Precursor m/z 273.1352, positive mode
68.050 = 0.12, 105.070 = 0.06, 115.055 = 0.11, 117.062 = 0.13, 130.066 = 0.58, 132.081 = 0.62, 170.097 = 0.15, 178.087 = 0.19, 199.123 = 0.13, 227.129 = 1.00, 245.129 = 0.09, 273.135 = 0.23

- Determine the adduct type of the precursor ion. [M+H]+
- Mass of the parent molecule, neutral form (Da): 272.1273
- Give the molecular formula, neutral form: C14H16N4O2
- Note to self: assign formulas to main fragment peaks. 227.129 C13H15N4+; 178.087 C10H12NO2+; 132.081 C9H10N+; 130.066 C9H8N+; 115.055 C9H7+; 105.070 C8H9+; 68.050 C4H6N+
- Resolved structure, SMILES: O=C(O)C1Cc2ccccc2CN1Cc1cn(C)nn1
- MS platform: Bruker timsTOF Pro 2
- Collision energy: 20/40/60 eV combined
- CCS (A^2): 161.8
